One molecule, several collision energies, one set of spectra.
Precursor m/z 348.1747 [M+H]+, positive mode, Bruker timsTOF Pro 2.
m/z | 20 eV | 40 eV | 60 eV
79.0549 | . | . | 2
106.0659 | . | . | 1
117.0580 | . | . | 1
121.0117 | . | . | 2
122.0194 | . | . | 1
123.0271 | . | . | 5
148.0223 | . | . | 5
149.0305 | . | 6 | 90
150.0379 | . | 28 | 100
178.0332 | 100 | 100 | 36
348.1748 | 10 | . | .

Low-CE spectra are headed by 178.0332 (C9H8NOS+); high-CE spectra are headed by 150.0379 (C8H8NS+).
1. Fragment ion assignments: 178.0332 C9H8NOS+, 150.0379 C8H8NS+, 149.0305 C8H7NS+
2. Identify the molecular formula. C18H25N3O2S
3. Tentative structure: Cn1c(=O)sc2cc(CNCCC(=O)NC3CCCCC3)ccc21
